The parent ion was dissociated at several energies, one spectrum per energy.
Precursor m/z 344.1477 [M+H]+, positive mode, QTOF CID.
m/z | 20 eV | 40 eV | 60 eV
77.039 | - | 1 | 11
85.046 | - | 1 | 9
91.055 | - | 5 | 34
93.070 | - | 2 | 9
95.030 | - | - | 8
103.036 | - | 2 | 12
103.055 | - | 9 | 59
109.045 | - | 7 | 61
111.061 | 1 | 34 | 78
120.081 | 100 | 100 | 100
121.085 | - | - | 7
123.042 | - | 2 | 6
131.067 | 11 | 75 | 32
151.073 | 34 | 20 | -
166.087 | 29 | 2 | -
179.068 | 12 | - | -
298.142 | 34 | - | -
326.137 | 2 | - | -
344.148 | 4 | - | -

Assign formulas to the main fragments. 298.142 C16H19F3NO+; 179.068 C8H10F3O+; 151.073 C7H10F3+; 131.067 C7H9F2+; 120.081 C8H10N+; 111.061 C7H8F+; 103.036 C5H5F2+
Elemental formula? C17H20F3NO3
Proper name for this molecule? 3-phenyl-2-{[2-(trifluoromethyl)cyclohexyl]formamido}propanoic acid
Structure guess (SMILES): O=C(O)C(Cc1ccccc1)NC(=O)C1CCCCC1C(F)(F)F
